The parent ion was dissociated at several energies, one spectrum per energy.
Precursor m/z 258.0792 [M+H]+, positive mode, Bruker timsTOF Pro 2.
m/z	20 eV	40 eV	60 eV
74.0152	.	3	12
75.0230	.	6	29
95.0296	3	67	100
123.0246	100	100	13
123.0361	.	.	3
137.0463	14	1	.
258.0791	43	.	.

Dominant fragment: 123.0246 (C7H4FO+) at low energy, 95.0296 (C6H4F+) at high energy.
Elemental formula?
C12H8FN5O
Canonical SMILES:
O=C(Nc1ccnc2ncnn12)c1ccc(F)cc1
